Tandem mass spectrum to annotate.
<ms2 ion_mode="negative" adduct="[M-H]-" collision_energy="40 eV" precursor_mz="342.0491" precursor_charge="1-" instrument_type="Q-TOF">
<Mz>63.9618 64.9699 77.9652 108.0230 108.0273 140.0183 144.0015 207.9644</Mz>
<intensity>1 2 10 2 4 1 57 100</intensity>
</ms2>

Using [M-H]-, the arithmetic 342.0491 + 1.0073 gives 343.0564 Da for M.
Formula: C14H15ClFN3O2S, +1.8 ppm, RDBE 8 (one of 101 candidates at 10 ppm).
Given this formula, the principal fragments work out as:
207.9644 C6H4ClFNO2S-, loss of C8H10N2
77.9652 NO2S-, loss of C14H14ClFN2
Fragments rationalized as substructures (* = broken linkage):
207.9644 *NS(=O)(=O)c1cc(F)ccc1Cl
77.9652 *NS(*)(=O)=O
These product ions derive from O=S(=O)(NCc1cnn2c1CCCC2)c1cc(F)ccc1Cl, molecular formula C14H15ClFN3O2S.
